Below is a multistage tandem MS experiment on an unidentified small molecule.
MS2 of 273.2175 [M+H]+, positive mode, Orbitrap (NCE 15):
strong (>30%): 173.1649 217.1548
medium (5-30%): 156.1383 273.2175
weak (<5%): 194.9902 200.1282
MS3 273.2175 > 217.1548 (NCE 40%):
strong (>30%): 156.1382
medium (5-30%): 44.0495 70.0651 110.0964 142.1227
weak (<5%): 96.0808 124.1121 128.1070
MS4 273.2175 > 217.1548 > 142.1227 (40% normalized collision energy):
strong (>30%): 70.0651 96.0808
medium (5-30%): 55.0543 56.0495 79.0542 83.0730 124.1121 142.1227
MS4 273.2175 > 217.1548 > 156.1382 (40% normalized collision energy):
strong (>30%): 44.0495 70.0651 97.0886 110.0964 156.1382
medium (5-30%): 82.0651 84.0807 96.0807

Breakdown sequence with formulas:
C14H29N2O3+ -(C4H8)-> C10H21N2O3+ -(C2H5NO2)-> C8H16NO+
C14H29N2O3+ -(C4H8)-> C10H21N2O3+ -(CH3NO2)-> C9H18NO+
Q: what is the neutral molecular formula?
C14H28N2O3
What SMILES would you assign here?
CN(C(=O)OC(C)(C)C)C(CN)CC1CCCOC1
